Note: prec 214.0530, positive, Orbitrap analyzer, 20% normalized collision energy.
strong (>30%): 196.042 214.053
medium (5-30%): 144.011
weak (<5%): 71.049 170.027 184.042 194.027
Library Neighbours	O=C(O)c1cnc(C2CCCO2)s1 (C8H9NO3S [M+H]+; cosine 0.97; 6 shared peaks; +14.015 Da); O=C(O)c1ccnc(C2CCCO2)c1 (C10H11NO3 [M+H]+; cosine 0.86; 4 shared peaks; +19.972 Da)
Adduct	[M+H]+
Neutral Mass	213.0460
Formula	C9H11NO3S
Fragments	196.042 C9H10NO2S+; 184.042 C8H10NO2S+; 144.011 C5H6NO2S+
Smiles	Cc1nc(C2CCCO2)sc1C(=O)O
Name	4-methyl-2-(oxolan-2-yl)-1,3-thiazole-5-carboxylic acid
